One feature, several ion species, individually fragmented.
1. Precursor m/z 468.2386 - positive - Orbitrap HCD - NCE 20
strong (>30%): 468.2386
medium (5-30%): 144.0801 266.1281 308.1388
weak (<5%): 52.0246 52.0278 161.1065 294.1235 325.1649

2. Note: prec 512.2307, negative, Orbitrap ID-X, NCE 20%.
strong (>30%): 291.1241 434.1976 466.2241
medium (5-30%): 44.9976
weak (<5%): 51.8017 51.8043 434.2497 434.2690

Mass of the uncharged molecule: 467.2313 from 468.2386 as [M+H]+, 467.2325 from 512.2307 as [M+HCOO]-.
1. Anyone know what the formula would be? C28H29N5O2
2. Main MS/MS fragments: from the [M+H]+ precursor, 325.1649 C18H21N4O2+, 308.1388 C18H18N3O2+, 266.1281 C16H16N3O+, 144.0801 C10H10N+
3. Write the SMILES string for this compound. COc1nc2c(c(C)nn2-c2ccccc2)c(C)c1CCC(=O)NCCc1c[nH]c2ccccc12
4. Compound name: N-[2-(1H-INDOL-3-YL)ETHYL]-3-{6-METHOXY-3,4-DIMETHYL-1-PHENYL-1H-PYRAZOLO[3,4-B]PYRIDIN-5-YL}PROPANAMIDE
